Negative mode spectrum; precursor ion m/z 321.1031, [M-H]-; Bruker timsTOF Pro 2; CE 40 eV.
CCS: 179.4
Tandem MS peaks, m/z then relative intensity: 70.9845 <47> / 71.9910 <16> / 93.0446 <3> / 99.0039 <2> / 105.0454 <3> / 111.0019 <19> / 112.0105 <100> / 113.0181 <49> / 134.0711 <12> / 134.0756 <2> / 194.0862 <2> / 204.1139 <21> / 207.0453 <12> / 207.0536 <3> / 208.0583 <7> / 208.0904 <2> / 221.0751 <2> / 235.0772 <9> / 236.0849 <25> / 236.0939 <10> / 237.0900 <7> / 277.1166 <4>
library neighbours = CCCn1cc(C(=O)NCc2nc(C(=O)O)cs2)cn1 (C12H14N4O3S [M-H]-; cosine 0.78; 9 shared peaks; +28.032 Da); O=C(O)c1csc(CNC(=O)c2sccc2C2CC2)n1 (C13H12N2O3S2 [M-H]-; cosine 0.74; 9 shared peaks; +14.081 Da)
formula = C14H18N4O3S
smiles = CCn1cc(C(=O)NCc2nc(C(=O)O)cs2)c(C(C)C)n1
